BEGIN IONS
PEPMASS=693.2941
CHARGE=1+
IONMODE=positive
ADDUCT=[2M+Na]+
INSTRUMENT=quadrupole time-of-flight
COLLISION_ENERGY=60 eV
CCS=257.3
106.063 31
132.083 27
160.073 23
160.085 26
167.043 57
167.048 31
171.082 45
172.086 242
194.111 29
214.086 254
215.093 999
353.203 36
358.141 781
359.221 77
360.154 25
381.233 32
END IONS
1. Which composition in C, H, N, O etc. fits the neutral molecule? C21H21NO3
2. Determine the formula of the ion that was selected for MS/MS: C42H42N2NaO6+
3. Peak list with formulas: 171.082 C12H11O+
4. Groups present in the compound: amide, methoxy, benzene ring
5. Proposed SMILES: COCc1ccc(NC(=O)C(C)Oc2cccc3ccccc23)cc1
